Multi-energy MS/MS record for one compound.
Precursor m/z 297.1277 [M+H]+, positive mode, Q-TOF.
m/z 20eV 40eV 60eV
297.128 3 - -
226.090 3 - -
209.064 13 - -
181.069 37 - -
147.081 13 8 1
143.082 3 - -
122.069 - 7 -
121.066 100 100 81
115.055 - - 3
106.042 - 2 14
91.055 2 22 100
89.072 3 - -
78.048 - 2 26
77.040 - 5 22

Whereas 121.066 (C8H9O+) is the most intense fragment under gentle conditions, 91.055 (C7H7+) prevails under harsh ones.
Write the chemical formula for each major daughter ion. 209.064 C11H13O2S+, 181.069 C10H13OS+, 121.066 C8H9O+, 106.042 C7H6O+, 91.055 C7H7+, 78.048 C6H6+, 77.040 C6H5+
Candidate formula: C14H20N2O3S
In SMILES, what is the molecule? CCNC(=O)NC(=O)C(C)SCc1cccc(OC)c1
